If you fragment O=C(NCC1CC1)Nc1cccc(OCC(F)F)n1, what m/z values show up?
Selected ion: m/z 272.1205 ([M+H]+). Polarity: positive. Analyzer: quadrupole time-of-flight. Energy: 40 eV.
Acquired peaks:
(110.0483, 100); (93.0455, 76); (175.0682, 60) C7H9F2N2O+; (201.0480, 46) C8H7F2N2O2+; (119.0250, 36); (82.0529, 24) C4H6N2+; (158.0418, 17) C7H6F2NO+; (181.0417, 15) C8H6FN2O2+; (137.0351, 13) C6H5N2O2+; (94.0288, 12) C5H4NO+; (91.0299, 10); (66.0343, 9) C4H4N+
Collision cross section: 162.3
